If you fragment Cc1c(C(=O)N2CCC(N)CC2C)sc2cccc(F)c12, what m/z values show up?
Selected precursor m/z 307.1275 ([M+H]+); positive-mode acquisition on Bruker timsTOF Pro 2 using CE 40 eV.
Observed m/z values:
[165.018 25 | 193.013 100]
CCS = 169.1
